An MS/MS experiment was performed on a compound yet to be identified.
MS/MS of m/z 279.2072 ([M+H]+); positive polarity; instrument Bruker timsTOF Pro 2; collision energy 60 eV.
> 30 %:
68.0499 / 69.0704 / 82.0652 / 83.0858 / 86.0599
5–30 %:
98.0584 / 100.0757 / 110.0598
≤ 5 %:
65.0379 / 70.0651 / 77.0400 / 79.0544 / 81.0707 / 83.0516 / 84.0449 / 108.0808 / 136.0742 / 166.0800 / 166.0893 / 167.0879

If [M+H]+ is correct, the neutral compound is 279.2072 - 1.0073 = 278.1999 Da.
The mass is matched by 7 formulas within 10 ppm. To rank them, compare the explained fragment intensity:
C16H26N2O2 +1.8 ppm, 95%
C9H23FN8O +7.3 ppm, 89%
C9H26N8S -0.7 ppm, 87%
C13H27FN2O3 -2.3 ppm, 47%
C11H27ClN6 +4.9 ppm, 46%
Most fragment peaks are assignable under C16H26N2O2, so it is kept (+1.8 ppm, RDBE 5).
Annotated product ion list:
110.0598 C6H8NO+, loss of C10H19NO
100.0757 C5H10NO+, loss of C11H17NO
98.0584 C5H8NO+, loss of C11H19NO
86.0599 C4H8NO+, loss of C12H19NO
83.0858 C6H11+, loss of C10H16N2O2
82.0652 C5H8N+, loss of C11H19NO2
69.0704 C5H9+, loss of C11H18N2O2
68.0499 C4H6N+, loss of C12H21NO2
65.0379 C5H5+, loss of C11H22N2O2
Each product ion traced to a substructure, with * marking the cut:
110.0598 *Cc1c(C)noc1C
98.0584 *c1c(C)noc1C
83.0858 *CC(C)C(*)(C)C
69.0704 *C(C)C(*)(C)C
Which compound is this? (1R,3S)-N-[(3,5-dimethyl-1,2-oxazol-4-yl)methyl]-1,2,2,3-tetramethylcyclopentane-1-carboxamide, C16H26N2O2, SMILES Cc1noc(C)c1CNC(=O)C1(C)CCC(C)C1(C)C.
